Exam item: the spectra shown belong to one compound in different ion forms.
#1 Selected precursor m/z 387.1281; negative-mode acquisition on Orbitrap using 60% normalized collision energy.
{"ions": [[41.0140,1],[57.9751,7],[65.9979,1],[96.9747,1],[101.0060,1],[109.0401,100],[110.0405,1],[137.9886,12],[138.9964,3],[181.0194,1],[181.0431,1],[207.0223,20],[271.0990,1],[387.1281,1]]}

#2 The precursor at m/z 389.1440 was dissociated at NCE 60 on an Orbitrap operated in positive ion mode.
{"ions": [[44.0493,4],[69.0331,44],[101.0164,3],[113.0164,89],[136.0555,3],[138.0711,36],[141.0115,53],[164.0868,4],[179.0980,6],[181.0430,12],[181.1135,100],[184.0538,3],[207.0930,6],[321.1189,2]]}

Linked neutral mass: 388.1354 from 387.1281 as [M-H]-, 388.1367 from 389.1440 as [M+H]+
{"formula": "C19H21FN4O2S", "fragments": "from the [M-H]- precursor, 109.0401 C5H5N2O-", "smiles": "O=C(Nc1nc(CC(=O)N2CCN(c3ccc(F)cc3)CC2)cs1)C1CC1"}
